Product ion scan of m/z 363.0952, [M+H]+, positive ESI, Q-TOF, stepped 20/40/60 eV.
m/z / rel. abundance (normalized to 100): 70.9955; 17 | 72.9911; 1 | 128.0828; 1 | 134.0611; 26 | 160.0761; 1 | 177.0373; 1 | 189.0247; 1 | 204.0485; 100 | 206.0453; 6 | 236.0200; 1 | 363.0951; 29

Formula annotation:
C16H18N4O2S2
Compound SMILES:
COCCn1cnnc1SCc1csc(-c2cccc(OC)c2)n1
